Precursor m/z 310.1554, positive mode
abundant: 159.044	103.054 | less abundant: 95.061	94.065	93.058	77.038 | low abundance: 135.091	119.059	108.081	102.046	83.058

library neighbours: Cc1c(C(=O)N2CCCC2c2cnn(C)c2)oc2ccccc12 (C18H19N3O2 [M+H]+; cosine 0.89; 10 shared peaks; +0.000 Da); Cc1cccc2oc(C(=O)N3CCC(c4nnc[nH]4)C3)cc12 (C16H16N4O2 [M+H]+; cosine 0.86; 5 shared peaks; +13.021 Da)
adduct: [M+H]+
neutral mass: 309.1477
formula: C18H19N3O2
smiles: Cc1ccc2oc(C(=O)N3CCCC3c3cnn(C)c3)cc2c1
instrument: Bruker timsTOF Pro 2
collision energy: 60 eV
ccs: 183.8
